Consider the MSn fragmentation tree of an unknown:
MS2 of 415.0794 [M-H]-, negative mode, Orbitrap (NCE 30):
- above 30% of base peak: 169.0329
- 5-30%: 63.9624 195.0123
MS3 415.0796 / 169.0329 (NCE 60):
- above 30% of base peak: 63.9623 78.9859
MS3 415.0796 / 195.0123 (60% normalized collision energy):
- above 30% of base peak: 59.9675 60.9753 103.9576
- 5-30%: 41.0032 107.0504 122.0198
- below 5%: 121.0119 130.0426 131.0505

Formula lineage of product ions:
C20H19N2O4S2-, minus C12H10N2O2S gives C8H9O2S-
C20H19N2O4S2-, minus C11H12N2OS gives C9H7O3S-
{"formula": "C20H20N2O4S2", "smiles": "COc1ccc(-c2nc(NC(=O)CS(=O)(=O)c3ccc(C)cc3)sc2C)cc1"}
